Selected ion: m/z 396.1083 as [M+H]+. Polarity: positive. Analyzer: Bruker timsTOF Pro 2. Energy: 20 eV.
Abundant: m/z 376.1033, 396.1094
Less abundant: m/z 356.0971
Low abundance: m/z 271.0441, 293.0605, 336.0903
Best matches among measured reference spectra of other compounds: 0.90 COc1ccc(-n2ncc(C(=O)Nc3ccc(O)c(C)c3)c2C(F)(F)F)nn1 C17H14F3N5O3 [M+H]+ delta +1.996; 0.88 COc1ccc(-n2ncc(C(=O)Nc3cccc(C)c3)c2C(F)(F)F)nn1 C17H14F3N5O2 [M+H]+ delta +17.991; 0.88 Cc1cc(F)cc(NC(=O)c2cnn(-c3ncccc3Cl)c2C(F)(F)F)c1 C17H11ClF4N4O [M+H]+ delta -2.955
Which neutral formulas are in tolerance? C17H13F4N5O2 (+1.2 ppm), C10H20ClF2N5O7 (-2.3 ppm), C13H15FN9O3P (-2.3 ppm), C13H21N3O9S (+3.0 ppm), C9H23ClFN7O3S2 (+8.6 ppm); 162 CHNOPSFCl formulas within 10 ppm
Write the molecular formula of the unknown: C17H13F4N5O2
Top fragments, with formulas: 376.1033 C17H13F3N5O2+, 356.0971 C17H12F2N5O2+, 336.0903 C17H11FN5O2+
Please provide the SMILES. COc1ccc(-n2ncc(C(=O)Nc3cccc(F)c3C)c2C(F)(F)F)nn1
